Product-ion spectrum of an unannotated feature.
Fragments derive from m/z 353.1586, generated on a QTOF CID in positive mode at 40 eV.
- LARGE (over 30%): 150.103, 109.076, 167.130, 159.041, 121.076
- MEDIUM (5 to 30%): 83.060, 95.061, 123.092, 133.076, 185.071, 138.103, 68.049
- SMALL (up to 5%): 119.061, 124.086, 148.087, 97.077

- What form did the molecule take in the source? [M+H]+
- What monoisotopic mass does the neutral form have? 352.1511
- Give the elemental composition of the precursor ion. C17H20F3N4O+
- Major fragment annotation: 159.041 C8H6F3+, 150.103 C8H12N3+, 109.076 C6H9N2+
- Give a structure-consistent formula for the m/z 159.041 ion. C8H6F3+
- Neutral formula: C17H19F3N4O
- Which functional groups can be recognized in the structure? amide; primary amine; benzene ring; pyrrolidine; imidazole; trifluoromethyl
- Can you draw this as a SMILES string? Cn1cnc(C2CN(C(=O)Cc3ccccc3C(F)(F)F)CC2N)c1
